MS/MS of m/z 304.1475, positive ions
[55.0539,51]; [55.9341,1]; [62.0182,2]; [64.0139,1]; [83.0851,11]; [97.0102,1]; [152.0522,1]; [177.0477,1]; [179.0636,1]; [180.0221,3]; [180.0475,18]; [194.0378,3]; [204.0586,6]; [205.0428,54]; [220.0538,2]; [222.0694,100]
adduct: [M+H]+
neutral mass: 303.1405
candidate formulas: C15H23ClFNO2 (+0.3 ppm), C16H21N3OS (-1.0 ppm), C8H23ClFN7S (-2.0 ppm); 14 CHNOPSFCl formulas within 5 ppm
formula: C16H21N3OS
fragments: 222.0694 C10H12N3OS+; 205.0428 C10H9N2OS+; 204.0586 C10H10N3S+; 180.0221 C7H6N3OS+; 83.0851 C6H11+; 55.0539 C4H7+
smiles: O=c1[nH]c(NC2CCCCC2)nc2sc3c(c12)CCCC3
name: 2-(cyclohexylamino)-5,6,7,8-tetrahydro[1]benzothieno[2,3-d]pyrimidin-4(3H)-one
instrument: Orbitrap ID-X
collision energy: 60% (normalized)
